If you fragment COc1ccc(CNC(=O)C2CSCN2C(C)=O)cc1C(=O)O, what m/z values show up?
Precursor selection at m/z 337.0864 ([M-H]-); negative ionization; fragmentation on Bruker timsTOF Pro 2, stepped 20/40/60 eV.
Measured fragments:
- Dominant: 178.086 [C10H12NO2-], 205.098 [C11H13N2O2-], 222.059 [C11H12NO2S-], 251.086 [C12H15N2O2S-]
- Intermediate: 84.044 [C4H6NO-], 120.044 [C7H6NO-], 175.088, 191.082 [C10H11N2O2-], 247.109 [C13H15N2O3-], 337.086 [C15H17N2O5S-]
- Minor: 91.017 [C6H3O-], 127.053 [C5H7N2O2-], 162.058, 173.045, 192.050 [C10H10NOS-], 217.097 [C12H13N2O2-], 291.099 [C14H15N2O5-], 293.090
CCS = 197.0
